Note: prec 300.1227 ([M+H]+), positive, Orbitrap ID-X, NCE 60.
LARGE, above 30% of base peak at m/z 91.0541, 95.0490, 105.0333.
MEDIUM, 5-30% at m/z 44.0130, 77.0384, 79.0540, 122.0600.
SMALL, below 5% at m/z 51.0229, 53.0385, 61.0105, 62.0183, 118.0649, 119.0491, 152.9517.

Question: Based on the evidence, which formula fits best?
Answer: C17H17NO4
Question: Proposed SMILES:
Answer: COC(=O)C(O)C(NC(=O)c1ccccc1)c1ccccc1
